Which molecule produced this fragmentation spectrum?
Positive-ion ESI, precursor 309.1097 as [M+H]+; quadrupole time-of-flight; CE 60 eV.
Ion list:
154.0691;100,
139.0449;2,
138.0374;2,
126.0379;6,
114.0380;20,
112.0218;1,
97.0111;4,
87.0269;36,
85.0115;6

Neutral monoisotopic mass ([M+H]+): 309.1097 - 1.0073 = 308.1024 Da
Of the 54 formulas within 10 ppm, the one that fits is C15H20N2OS2 (+2.3 ppm, RDBE 7).
Peak-by-peak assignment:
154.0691 C8H12NS+, loss of C7H9NOS
126.0379 C6H8NS+, loss of C9H13NOS
114.0380 C5H8NS+, loss of C10H13NOS
97.0111 C5H5S+, loss of C10H16N2OS
85.0115 C4H5S+, loss of C11H16N2OS
Substructures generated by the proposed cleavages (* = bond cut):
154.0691 *C(C)(C)c1nc(C)c(C)s1
114.0380 *c1nc(C)c(C)s1
97.0111 *Cc1ccsc1
85.0115 *c1ccsc1
Identification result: N-[2-(4,5-dimethyl-1,3-thiazol-2-yl)propan-2-yl]-3-(thiophen-3-yl)propanamide (C15H20N2OS2) with SMILES Cc1nc(C(C)(C)NC(=O)CCc2ccsc2)sc1C.
